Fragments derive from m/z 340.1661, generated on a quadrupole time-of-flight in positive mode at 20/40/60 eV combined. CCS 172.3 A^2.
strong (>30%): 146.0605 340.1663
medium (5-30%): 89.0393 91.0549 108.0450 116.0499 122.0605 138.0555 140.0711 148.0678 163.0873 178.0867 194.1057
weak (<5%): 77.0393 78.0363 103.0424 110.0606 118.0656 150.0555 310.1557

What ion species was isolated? [M+H]+
Identify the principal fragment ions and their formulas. 146.0605 C9H8NO+, 140.0711 C7H10NO2+, 138.0555 C7H8NO2+
m/z 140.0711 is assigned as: C7H10NO2+
Are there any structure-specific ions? 91.0549 = benzyl/tropylium; 77.0393 = phenyl
So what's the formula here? C19H21N3O3
Determine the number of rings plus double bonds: 11
Which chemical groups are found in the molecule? methoxy, secondary amine, nitrile, benzene ring, pyridine
Output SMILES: COc1ccc(C2OCCC2NCc2ccc(C#N)c(OC)c2)cn1
Known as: 2-methoxy-4-({[(2R,3S)-2-(6-methoxypyridin-3-yl)oxolan-3-yl]amino}methyl)benzonitrile
